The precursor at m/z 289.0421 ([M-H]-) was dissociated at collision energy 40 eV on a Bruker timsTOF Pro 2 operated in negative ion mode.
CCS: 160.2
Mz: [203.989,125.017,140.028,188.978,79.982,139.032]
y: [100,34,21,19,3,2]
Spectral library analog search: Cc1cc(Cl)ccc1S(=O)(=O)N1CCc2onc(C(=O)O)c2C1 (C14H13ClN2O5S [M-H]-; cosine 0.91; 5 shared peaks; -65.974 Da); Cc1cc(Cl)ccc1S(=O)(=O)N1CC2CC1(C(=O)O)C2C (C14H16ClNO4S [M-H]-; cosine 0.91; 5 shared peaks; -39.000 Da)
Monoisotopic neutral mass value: 290.0492
Formula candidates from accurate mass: C11H15ClN2O3S (+0.6 ppm), C10H7FN8S (-1.6 ppm), C11H13Cl2FN4 (-2.6 ppm), C9H11FN4O4S (+3.0 ppm), C15H6F4N2 (+9.2 ppm); 62 CHNOPSFCl formulas within 10 ppm
Elemental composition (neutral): C11H15ClN2O3S
Note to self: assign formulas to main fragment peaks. 203.989 C7H7ClNO2S-; 188.978 C7H6ClO2S-; 125.017 C7H6Cl-; 79.982 H2NO2S-
Suggested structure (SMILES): Cc1cc(Cl)ccc1S(=O)(=O)NC(C)(C)C(N)=O
Identified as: 2-(4-chloro-2-methylbenzenesulfonamido)-2-methylpropanamide
